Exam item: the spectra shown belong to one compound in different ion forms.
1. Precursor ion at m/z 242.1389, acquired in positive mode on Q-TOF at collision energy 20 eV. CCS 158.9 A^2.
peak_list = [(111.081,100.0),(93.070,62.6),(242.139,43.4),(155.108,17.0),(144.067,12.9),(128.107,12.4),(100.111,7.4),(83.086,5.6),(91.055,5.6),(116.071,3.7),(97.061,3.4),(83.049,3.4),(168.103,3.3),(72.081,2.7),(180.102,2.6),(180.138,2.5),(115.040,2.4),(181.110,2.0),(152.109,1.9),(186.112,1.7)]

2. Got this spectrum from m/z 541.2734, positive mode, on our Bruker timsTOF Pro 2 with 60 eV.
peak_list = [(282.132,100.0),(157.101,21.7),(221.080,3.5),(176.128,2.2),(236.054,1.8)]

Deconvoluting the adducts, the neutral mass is 259.1422 from 242.1389 as [M+H-H2O]+; 259.1421 from 541.2734 as [2M+Na]+.
1. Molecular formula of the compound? C12H21NO5
2. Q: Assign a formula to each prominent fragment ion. from the [M+H-H2O]+ precursor, 155.108 C9H15O2+, 144.067 C6H10NO3+, 128.107 C7H14NO+, 111.081 C7H11O+, 93.070 C7H9+
3. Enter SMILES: CC(C)CC(CNC(=O)C1COCCO1)C(=O)O
